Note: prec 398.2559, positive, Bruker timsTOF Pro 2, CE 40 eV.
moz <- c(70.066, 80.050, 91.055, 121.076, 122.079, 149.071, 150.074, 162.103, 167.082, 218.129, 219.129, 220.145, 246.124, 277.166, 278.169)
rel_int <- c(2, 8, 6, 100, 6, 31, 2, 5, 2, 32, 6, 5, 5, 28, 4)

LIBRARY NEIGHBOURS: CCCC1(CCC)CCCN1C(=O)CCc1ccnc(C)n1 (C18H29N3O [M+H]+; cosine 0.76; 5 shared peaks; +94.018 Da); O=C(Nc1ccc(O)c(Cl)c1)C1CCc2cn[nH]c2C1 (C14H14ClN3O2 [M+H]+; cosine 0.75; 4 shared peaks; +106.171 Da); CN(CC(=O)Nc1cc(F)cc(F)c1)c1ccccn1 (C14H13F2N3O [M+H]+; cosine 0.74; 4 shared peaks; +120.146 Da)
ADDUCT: [M+H]+
NEUTRAL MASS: 397.2478
FORMULA: C22H31N5O2
DIAGNOSTIC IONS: 91.055 = benzyl/tropylium
RDBE: 10
SMILES: CNC(=O)CN(CC(C)N(C)Cc1ccccc1)C(=O)c1nc(C)c(C)nc1C
NAME: 2-(N-{2-[benzyl(methyl)amino]propyl}-1-(3,5,6-trimethylpyrazin-2-yl)formamido)-N-methylacetamide
